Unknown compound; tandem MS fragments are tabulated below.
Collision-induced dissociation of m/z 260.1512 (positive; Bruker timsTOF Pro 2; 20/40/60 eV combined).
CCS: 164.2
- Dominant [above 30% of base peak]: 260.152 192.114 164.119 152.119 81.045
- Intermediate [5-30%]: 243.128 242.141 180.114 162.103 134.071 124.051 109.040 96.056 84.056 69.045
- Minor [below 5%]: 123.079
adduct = [M+H]+
neutral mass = 259.1433
formula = C13H17N5O
groups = amide; pyrazole
smiles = c1(NC(=O)Cn2cccn2)cc(C2CCCC2)[nH]n1
